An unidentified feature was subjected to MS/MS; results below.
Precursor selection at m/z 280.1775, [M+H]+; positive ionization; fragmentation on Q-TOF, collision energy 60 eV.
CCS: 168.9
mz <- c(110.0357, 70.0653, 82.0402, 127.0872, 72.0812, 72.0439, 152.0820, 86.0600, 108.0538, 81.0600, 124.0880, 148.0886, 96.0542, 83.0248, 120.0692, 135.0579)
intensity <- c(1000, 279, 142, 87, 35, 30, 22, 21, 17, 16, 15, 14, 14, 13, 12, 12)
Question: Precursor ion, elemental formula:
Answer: C13H22N5O2+
Question: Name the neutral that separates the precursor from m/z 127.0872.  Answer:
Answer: C7H11N3O
Question: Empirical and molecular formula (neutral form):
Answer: C13H21N5O2
Question: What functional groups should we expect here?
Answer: lactam, urea, pyrazole
Question: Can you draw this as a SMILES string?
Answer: CCCn1cc(NC(=O)N2CCCN(C)C(=O)C2)cn1
